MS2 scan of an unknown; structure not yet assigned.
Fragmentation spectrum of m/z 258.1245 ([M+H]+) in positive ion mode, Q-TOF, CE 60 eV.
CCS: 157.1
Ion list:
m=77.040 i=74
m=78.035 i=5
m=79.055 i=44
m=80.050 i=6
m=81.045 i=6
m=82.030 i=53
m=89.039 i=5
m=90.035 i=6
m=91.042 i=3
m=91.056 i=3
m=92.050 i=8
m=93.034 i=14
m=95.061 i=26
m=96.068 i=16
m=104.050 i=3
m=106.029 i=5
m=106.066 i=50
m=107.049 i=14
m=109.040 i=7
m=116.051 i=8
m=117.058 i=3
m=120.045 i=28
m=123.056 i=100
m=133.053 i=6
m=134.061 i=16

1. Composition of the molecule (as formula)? C14H15N3O2
2. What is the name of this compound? 4-(1,5-dimethyl-1H-pyrazole-4-carbonyl)-3,4-dihydro-2H-1,4-benzoxazine
3. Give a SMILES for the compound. Cc1c(C(=O)N2CCOc3ccccc32)cnn1C
